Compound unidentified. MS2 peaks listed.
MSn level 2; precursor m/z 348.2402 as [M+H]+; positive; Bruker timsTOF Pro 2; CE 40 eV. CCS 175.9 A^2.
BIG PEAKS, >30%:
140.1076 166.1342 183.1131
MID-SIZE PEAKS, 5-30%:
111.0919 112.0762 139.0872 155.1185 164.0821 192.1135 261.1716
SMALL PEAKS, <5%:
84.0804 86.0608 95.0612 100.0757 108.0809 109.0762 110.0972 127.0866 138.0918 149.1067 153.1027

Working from [M+H]+: M = 348.2402 - 1.0073 = 347.2329 Da.
Against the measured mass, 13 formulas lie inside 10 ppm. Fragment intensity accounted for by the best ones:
C15H30FN5O3 -1.0 ppm, 91%
C18H29N5O2 +2.3 ppm, 100%
C13H30ClN9 +4.8 ppm, 98%
NOTE: C18H29N5O2 and C13H30ClN9 tie on coverage -> reporting C18H29N5O2 (+2.3 ppm, RDBE 7)
Main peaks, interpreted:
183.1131 C9H15N2O2+, loss of C9H15N3
166.1342 C9H16N3+, loss of C9H14N2O2
164.0821 C8H10N3O+, loss of C10H20N2O
155.1185 C8H15N2O+, loss of C10H15N3O
140.1076 C8H14NO+, loss of C10H16N4O
139.0872 C7H11N2O+, loss of C11H19N3O
112.0762 C6H10NO+, loss of C12H20N4O
Fragments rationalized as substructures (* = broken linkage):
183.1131 *C(=O)NCC1(N2CCOCC2)CC1
166.1342 *N1CCC(c2cncn2C)CC1
155.1185 *NCC1(N2CCOCC2)CC1
140.1076 *CC1(N2CCOCC2)CC1
The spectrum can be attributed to 4-(1-methyl-1H-imidazol-5-yl)-N-{[1-(morpholin-4-yl)cyclopropyl]methyl}piperidine-1-carboxamide, C18H29N5O2, Cn1cncc1C1CCN(C(=O)NCC2(N3CCOCC3)CC2)CC1.
